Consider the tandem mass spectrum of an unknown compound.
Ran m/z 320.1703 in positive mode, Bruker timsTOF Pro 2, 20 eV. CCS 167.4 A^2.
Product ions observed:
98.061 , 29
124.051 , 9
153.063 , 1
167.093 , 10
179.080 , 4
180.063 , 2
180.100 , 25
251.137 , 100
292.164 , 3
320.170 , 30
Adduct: [M+H]+
Formula: C13H20F3N5O
Smiles: CC1(C)CN(CC(F)(F)F)CCN1C(=O)CCn1ccnn1
